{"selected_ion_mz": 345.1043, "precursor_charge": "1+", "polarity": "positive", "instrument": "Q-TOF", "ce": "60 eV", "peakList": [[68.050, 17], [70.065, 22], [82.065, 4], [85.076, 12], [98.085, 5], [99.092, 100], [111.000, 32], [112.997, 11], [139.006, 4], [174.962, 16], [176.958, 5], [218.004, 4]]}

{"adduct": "[M+H]+", "neutral_mass": "344.0961", "formula": "C15H21ClN2O3S", "fragments": "218.004 C8H9ClNO2S+, 174.962 C6H4ClO2S+, 111.000 C6H4Cl+, 99.092 C5H11N2+, 98.085 C5H10N2+, 82.065 C5H8N+, 70.065 C4H8N+, 68.050 C4H6N+", "smiles": "CC(C)C(=O)N1CCCN(S(=O)(=O)c2ccccc2Cl)CC1", "name": "1-[4-(2-chlorobenzenesulfonyl)-1,4-diazepan-1-yl]-2-methylpropan-1-one"}
